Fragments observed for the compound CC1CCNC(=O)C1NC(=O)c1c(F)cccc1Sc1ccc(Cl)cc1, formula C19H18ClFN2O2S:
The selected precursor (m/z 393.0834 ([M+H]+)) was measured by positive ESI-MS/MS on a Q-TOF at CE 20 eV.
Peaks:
<mz>393.084 375.074 347.079 264.989 264.005 112.076</mz>
<height>0.51 0.44 0.06 1.00 0.06 0.15</height>
<label>"C19H19ClFN2O2S+" "C19H17ClFN2OS+" "C18H17ClFN2S+" "C13H7ClFOS+" "C13H8ClFNS+" "C6H10NO+"</label>
Collision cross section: 182.7
